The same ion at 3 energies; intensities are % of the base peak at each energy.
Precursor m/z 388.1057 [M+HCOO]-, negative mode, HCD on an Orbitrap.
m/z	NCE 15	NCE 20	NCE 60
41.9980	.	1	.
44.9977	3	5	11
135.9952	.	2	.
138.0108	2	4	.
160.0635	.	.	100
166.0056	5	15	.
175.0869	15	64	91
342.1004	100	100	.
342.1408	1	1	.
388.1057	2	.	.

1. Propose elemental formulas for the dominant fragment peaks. 342.1004 C18H17ClN3O2-; 175.0869 C10H11N2O-
2. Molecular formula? C18H18ClN3O2
3. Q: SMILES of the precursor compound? C1CC(=O)N(C)c2ccc(NC(=O)NCc3ccc(Cl)cc3)cc21
